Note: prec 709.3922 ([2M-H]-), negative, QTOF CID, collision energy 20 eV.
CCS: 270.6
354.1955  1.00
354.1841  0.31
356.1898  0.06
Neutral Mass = 355.2008
Formula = C19H25N5O2
